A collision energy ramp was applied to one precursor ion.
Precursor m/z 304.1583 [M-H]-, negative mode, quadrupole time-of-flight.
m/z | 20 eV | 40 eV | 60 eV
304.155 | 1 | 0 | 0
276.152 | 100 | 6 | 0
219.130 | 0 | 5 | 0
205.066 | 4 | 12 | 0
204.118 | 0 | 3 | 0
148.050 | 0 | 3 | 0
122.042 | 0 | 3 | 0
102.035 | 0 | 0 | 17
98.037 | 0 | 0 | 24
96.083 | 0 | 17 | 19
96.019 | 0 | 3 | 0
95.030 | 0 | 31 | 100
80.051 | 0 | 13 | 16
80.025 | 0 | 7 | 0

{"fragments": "102.035 C7H4N-, 96.083 C6H10N-, 95.030 C6H4F-", "formula": "C15H20FN5O", "smiles": "CC(C)(C)CC(NC(=O)Cn1cnnn1)c1ccc(F)cc1"}
